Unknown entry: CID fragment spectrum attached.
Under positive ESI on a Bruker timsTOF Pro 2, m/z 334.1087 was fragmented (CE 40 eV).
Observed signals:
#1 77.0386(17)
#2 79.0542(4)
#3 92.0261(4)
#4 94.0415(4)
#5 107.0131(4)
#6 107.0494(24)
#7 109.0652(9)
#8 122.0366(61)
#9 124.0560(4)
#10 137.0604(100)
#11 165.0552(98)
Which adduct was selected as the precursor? [M+H]+. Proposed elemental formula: C17H16FNO5. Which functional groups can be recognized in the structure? carboxylic acid; amide; methoxy; benzene ring; aryl fluoride. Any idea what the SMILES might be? c1(C(NC(=O)c2cc(OC)cc(OC)c2)C(=O)O)ccccc1F.
